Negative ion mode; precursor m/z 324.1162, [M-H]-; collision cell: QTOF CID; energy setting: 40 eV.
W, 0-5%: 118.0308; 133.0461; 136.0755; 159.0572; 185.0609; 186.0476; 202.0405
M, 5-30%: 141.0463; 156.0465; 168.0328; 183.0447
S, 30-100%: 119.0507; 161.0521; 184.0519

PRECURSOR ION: C18H15FN3O2-
FORMULA: C18H16FN3O2
GROUPS: amide, phenol, benzene ring, pyrazole, aryl fluoride
SMILES: c1(F)ccccc1-c1n[nH]cc1C(=O)NC(C)c1cccc(O)c1
